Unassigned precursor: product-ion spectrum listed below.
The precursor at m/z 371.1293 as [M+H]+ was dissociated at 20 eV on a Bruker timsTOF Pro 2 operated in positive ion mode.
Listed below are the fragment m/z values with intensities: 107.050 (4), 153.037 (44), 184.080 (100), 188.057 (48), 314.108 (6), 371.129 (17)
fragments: 188.057 C8H6N5O+, 184.080 C9H14NOS+, 153.037 C8H9OS+
formula: C17H18N6O2S
smiles: CN(Cc1ccc(S(C)=O)cc1)C(=O)Nc1cccnc1-n1cncn1
